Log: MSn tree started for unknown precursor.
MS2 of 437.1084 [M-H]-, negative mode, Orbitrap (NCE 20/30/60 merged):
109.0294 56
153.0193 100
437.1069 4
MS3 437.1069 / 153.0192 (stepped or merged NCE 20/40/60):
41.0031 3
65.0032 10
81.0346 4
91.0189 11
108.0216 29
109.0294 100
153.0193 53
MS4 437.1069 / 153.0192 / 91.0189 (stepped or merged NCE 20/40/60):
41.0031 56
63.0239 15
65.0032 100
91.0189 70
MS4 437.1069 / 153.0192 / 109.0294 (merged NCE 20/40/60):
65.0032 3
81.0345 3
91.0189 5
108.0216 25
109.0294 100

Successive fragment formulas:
C20H21O11-, minus C13H16O7 gives C7H5O4-, minus CH2O3 gives C6H3O-
C20H21O11-, minus C13H16O7 gives C7H5O4-, minus CO2 gives C6H5O2-
State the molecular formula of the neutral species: C20H22O11. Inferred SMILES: O=C(OCc1ccc(OC2OC(CO)C(O)C(O)C2O)c(O)c1)c1ccc(O)c(O)c1. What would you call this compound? Oreganol.
